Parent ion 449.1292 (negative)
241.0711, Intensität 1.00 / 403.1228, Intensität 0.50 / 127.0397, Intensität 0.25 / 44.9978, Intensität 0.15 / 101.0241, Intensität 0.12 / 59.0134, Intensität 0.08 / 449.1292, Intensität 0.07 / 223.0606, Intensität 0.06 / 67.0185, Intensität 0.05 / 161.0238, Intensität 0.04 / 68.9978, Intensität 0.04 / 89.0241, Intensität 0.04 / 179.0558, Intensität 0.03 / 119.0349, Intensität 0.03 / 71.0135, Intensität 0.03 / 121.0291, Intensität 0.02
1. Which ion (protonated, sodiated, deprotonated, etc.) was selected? [M+HCOO]-
2. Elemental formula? C17H24O11
3. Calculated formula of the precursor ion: C18H25O13-
4. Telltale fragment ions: 59.0134 = acetate or sugar cross-ring ion
5. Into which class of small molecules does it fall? Prenol lipids / Terpene glycosides
6. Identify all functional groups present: ester; alcohol; methoxy; glycoside
7. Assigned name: Gardenoside
8. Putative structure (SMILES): COC(=O)C1=COC(OC2OC(CO)C(O)C(O)C2O)C2C1C=CC2(O)CO
9. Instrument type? Orbitrap ID-X
10. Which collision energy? stepped or merged NCE 15/20/60
